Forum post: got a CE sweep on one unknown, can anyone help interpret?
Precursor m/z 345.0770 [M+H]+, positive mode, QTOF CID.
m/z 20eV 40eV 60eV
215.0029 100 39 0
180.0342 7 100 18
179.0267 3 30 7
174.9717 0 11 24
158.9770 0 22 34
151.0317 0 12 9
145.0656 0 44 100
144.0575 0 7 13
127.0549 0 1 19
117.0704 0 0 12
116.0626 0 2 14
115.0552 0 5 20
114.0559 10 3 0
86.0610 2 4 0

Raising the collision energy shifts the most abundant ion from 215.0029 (C10H9Cl2O+) to 145.0656 (C10H9O+).
fragments: 215.0029 C10H9Cl2O+; 179.0267 C10H8ClO+; 174.9717 C7H5Cl2O+; 158.9770 C7H5Cl2+; 151.0317 C9H8Cl+; 145.0656 C10H9O+; 114.0559 C5H8NO2+
formula: C15H18Cl2N2O3
smiles: CC(=O)NC(C)C(=O)NC1CCCOc2c1ccc(Cl)c2Cl
